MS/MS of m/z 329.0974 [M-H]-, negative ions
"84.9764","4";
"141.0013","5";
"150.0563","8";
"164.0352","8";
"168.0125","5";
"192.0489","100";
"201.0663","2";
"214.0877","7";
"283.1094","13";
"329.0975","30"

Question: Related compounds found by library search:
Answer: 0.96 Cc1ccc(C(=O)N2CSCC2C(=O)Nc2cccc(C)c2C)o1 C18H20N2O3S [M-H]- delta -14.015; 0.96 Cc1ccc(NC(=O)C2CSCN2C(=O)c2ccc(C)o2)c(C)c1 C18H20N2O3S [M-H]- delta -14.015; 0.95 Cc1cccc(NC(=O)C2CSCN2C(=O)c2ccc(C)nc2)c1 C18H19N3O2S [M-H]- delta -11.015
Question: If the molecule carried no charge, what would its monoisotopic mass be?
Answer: 330.1038
Question: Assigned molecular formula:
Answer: C17H18N2O3S
Question: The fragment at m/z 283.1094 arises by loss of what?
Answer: CH2S
Question: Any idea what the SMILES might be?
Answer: Cc1cccc(NC(=O)C2CSCN2C(=O)c2occc2C)c1
Question: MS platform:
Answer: Bruker timsTOF Pro 2
Question: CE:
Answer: 20 eV
Question: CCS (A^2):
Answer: 178.1
